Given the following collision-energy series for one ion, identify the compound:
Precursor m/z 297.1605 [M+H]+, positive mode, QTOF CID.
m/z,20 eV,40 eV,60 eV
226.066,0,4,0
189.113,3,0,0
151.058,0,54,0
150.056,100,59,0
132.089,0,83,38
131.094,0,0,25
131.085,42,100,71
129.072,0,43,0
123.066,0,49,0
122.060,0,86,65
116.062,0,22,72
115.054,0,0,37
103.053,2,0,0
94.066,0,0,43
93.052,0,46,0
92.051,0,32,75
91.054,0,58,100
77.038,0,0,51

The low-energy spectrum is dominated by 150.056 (C8H8NO2+), the high-energy spectrum by 91.054 (C7H7+).
- Top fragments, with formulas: 150.056 C8H8NO2+, 131.085 C10H11+, 123.066 C7H9NO+, 122.060 C7H8NO+, 116.062 C9H8+, 115.054 C9H7+, 94.066 C6H8N+, 91.054 C7H7+
- Formula: C18H20N2O2
- Tentative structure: Cc1cccn(CC(=O)NC2CCCc3ccccc32)c1=O
